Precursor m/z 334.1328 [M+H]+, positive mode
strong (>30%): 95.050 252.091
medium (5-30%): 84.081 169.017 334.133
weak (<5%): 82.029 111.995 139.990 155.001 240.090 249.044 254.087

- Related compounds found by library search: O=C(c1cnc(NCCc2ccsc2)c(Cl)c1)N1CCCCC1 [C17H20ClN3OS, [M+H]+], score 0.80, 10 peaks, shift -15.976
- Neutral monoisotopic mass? 333.1244
- Based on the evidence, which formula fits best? C17H20ClN3O2
- Which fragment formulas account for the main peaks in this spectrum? 252.091 C12H15ClN3O+, 169.017 C7H6ClN2O+, 111.995 C5H3ClN+, 95.050 C6H7O+, 84.081 C5H10N+
- Which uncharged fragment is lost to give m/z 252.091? C5H6O
- double_bond_equivalents: 9
- Output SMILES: C1CCCCN1C(=O)c1cnc(NCc2occc2C)c(Cl)c1
- Compound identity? 3-chloro-N-[(3-methylfuran-2-yl)methyl]-5-(piperidine-1-carbonyl)pyridin-2-amine
- Instrument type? Bruker timsTOF Pro 2
- Which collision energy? stepped 20/40/60 eV
- Collision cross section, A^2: 183.8
